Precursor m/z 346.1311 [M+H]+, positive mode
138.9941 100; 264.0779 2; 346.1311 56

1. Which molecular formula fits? C18H20ClN3O2
2. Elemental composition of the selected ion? C18H21ClN3O2+
3. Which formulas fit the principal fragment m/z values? 138.9941 C7H4ClO+
4. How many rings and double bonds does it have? 10
5. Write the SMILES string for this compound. C1(c2noc(CC3CCCN(C(=O)c4ccccc4Cl)C3)n2)CC1
6. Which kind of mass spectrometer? Orbitrap ID-X
7. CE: stepped or merged NCE 20/45/60
